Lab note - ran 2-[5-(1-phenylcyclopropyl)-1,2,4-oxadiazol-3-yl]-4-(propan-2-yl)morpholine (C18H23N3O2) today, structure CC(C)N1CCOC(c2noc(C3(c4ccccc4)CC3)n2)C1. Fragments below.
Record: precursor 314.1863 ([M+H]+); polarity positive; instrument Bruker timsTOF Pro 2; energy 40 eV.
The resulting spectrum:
strong (>30%): 86.060 [C4H8NO+] 117.070 [C9H9+]
medium (5-30%): 91.054 [C7H7+] 115.054 [C9H7+] 128.107 [C7H14NO+]
weak (<5%): 111.055 [C5H7N2O+] 153.103 [C8H13N2O+]
CCS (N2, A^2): 185.2
